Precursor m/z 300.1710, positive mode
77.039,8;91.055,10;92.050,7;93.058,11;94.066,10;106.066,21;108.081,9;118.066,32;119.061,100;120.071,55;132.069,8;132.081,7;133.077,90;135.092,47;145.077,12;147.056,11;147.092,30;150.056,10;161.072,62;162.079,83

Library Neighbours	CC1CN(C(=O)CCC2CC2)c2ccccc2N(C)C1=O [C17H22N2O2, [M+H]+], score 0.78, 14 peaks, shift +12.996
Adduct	[M+H]+
Neutral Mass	299.1634
Formula	C17H21N3O2
Fragments	162.079 C9H10N2O+; 161.072 C9H9N2O+; 135.092 C8H11N2+; 133.077 C8H9N2+; 119.061 C7H7N2+
Groups	amide, aniline nitrogen, benzene ring
Smiles	CN(C(=O)c1coc(CC2CC2)n1)c1ccccc1N(C)C
Name	2-(cyclopropylmethyl)-N-[2-(dimethylamino)phenyl]-N-methyl-1,3-oxazole-4-carboxamide
Instrument	Bruker timsTOF Pro 2
Collision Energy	60 eV
Ccs	174.0
